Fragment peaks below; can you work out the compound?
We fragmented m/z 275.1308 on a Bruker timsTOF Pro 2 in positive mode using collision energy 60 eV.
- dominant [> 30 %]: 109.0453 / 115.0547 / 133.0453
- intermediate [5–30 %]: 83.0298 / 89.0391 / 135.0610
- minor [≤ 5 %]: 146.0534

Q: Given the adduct [M+H]+, what is the neutral mass? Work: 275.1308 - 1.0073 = 274.1235 Da.
Elemental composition C14H15FN4O (+1.9 ppm, RDBE 9), picked from 21 formulas within 10 ppm.
Fragment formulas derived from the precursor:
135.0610 C9H8F+, loss of C5H8N4O
133.0453 C9H6F+, loss of C5H10N4O
115.0547 C9H7+, loss of C5H9FN4O
109.0453 C7H6F+, loss of C7H10N4O; fluorobenzyl
89.0391 C7H5+, loss of C7H11FN4O
Suggested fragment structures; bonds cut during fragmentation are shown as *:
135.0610 *C1CC1c1cccc(F)c1
133.0453 *C1CC1c1cccc(F)c1
115.0547 *c1cccc(C2CC2*)c1
109.0453 *C(*)c1cccc(F)c1
What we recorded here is N-[(1R,2S)-2-(3-fluorophenyl)cyclopropyl]-3-(1H-1,2,3-triazol-1-yl)propanamide, with formula C14H15FN4O and SMILES O=C(CCn1ccnn1)NC1CC1c1cccc(F)c1.
